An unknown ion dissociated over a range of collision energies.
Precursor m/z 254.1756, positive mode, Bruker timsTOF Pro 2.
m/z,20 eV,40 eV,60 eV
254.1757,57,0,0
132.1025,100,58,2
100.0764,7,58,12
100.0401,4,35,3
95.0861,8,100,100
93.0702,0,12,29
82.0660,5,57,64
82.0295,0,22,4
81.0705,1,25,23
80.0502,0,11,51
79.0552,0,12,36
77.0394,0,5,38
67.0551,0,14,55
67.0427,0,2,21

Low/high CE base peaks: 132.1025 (C6H14NO2+) / 95.0861 (C7H11+).
What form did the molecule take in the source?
[M+H]+
Annotate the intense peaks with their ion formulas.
132.1025 C6H14NO2+, 100.0764 C5H10NO+, 100.0401 C4H6NO2+, 95.0861 C7H11+, 93.0702 C7H9+, 82.0660 C5H8N+, 82.0295 C4H4NO+, 81.0705 C6H9+
Which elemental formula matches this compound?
C14H23NO3
Compound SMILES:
C1CCC=C(CC(=O)N2CC(OC)CC2CO)C1
